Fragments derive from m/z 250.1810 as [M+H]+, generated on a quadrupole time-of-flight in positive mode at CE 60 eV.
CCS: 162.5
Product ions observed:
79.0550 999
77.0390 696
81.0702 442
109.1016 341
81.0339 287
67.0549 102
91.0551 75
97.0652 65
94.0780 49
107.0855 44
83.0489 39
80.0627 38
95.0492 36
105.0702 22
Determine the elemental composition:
C15H23NO2
Q: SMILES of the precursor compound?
O=C(NCC1CC2CCC1C2)C1CC2CCC1O2
